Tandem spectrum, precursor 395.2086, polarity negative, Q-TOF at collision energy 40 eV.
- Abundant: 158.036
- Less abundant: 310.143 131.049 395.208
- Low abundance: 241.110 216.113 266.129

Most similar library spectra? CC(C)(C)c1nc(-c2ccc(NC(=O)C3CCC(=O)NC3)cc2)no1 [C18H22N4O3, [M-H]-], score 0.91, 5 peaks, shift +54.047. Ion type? [M-H]-. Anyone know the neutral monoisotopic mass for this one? 396.2161. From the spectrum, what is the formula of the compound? C22H28N4O3. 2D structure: CC(C)(C)c1nc(-c2ccc(NC(=O)C3CCN(C(=O)C4CC4)CC3)cc2)no1.
